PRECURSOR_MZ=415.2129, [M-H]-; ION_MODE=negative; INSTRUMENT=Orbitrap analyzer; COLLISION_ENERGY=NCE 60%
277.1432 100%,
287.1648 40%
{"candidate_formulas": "C24H32O6 (+0.7 ppm), C18H33N4O5P (+3.2 ppm), C12H27F3N10O3 (-4.3 ppm), C15H31F3N6O2S (+4.9 ppm); 51 CHNOPSFCl formulas within 5 ppm", "formula": "C24H32O6", "rdbe": "9", "class": "Lipids and lipid-like molecules / Steroids and steroid derivatives", "np_class": "Terpenoids > Steroids", "smiles": "C12(C)CCC(O)CC1CCC1C2C(=O)C(O)C2(C)C(c3ccc(=O)oc3)CCC12O"}
